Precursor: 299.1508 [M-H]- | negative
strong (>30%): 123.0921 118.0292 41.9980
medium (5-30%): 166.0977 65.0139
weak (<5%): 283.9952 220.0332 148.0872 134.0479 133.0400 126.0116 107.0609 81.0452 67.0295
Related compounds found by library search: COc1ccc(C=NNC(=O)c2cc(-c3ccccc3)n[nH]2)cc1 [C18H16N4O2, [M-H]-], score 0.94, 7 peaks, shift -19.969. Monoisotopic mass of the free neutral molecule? 300.1586. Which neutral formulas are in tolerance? C16H28OS2 (-0.3 ppm), C12H25FO7 (-1.2 ppm), C16H20N4O2 (-1.8 ppm), C9H20N10S (-4.1 ppm); 14 CHNOPSFCl formulas within 5 ppm. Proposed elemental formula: C16H20N4O2. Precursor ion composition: C16H19N4O2-. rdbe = 9. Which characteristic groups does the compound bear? amide; methoxy; benzene ring; pyrazole. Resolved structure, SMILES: c1(C(=O)NN=Cc2ccc(OC)cc2)cc(C(C)(C)C)[nH]n1. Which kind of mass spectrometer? Orbitrap ID-X. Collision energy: 60% (normalized).
